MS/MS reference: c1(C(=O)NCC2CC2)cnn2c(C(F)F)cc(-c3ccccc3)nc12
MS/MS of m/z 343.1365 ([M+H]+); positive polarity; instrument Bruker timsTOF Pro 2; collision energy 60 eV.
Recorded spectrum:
strong (>30%): 133.0448 140.0498 160.0561 197.0518 244.0681 [C13H8F2N3+] 272.0631 [C14H8F2N3O+]
medium (5-30%): 165.0505 170.0400 190.0466 193.0638 217.0579 224.0612 [C13H7FN3+]
